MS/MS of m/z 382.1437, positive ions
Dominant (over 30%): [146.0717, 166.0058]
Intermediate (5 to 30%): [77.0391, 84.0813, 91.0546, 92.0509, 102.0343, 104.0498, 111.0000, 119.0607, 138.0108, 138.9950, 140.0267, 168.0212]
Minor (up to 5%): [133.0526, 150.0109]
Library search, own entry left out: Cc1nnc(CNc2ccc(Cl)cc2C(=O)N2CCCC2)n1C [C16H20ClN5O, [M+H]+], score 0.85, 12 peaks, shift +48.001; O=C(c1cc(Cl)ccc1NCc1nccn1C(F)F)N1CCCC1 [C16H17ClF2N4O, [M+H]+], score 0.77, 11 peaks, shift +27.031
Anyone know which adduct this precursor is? [M+H]+
Neutral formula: C20H20ClN5O
Can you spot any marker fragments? 77.0391 = phenyl
Can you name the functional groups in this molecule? amide, aniline nitrogen, benzene ring, pyrrolidine, aryl chloride
Write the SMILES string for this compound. O=C(c1cc(Cl)ccc1NCc1ncnn1-c1ccccc1)N1CCCC1
Which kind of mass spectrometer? Bruker timsTOF Pro 2
Which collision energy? 60 eV
CCS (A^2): 192.7
